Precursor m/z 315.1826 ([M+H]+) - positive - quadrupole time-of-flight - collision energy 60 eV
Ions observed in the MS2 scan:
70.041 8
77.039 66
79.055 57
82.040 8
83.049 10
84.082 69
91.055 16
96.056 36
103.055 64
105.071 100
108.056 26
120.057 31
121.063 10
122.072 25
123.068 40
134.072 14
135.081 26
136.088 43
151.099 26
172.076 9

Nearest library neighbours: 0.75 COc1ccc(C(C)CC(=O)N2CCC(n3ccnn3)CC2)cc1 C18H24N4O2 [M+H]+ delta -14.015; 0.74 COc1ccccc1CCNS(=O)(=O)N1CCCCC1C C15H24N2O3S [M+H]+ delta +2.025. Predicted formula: C17H22N4O2. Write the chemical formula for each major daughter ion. 105.071 C8H9+, 103.055 C8H7+, 84.082 C5H10N+, 79.055 C6H7+, 77.039 C6H5+. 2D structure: c1cccc(OCC(=O)N2CCCCC2c2nc[nH]n2)c1CC.
